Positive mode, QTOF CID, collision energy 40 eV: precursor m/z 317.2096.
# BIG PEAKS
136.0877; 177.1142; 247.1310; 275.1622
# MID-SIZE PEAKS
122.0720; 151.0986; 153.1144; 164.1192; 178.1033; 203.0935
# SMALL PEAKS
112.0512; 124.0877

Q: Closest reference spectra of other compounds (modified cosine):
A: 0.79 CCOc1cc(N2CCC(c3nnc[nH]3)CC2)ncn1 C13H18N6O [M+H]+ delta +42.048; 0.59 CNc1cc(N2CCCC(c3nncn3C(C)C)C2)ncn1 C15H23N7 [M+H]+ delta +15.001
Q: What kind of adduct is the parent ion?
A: [M+H]+
Q: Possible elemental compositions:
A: C16H24N6O (+3.7 ppm), C20H28O3 (-4.8 ppm), C16H32N2S2 (+5.2 ppm), C21H26F2 (+6.5 ppm); 16 CHNOPSFCl formulas within 10 ppm
Q: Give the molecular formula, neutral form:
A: C16H24N6O
Q: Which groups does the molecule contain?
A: piperidine, pyrimidine
Q: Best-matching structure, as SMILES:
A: CCOc1cc(N2CCCC(c3nncn3C(C)C)C2)ncn1
